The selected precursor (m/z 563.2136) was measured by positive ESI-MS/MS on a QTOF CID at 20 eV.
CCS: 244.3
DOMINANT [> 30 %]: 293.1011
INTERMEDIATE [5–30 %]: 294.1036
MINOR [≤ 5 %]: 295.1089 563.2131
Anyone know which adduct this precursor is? [2M+Na]+
Neutral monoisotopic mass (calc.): 270.1117
Best-fit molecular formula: C14H14N4O2
Precursor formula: C28H28N8NaO4+
Major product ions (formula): 293.1011 C14H14N4NaO2+
